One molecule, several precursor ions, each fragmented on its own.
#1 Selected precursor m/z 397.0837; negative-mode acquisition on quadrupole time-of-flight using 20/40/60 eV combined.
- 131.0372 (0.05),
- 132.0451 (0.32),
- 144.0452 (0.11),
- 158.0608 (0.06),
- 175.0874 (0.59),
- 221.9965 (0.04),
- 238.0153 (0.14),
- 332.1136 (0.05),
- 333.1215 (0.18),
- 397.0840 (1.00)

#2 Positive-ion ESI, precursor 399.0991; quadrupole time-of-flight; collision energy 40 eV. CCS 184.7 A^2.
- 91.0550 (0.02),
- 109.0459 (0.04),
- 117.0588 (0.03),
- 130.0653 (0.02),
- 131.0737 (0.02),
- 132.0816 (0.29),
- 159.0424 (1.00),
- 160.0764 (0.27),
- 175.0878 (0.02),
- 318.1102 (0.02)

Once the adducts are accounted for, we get 398.0910 from 397.0837 as [M-H]-; 398.0918 from 399.0991 as [M+H]+.
What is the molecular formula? C18H17F3N2O3S. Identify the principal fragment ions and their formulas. from the [M-H]- precursor, 238.0153 C8H7F3NO2S-; 175.0874 C10H11N2O-; 158.0608 C10H8NO-; 144.0452 C9H6NO-; 132.0451 C8H6NO-. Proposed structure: O=C1Cc2ccccc2N1CCNS(=O)(=O)Cc1cccc(C(F)(F)F)c1.
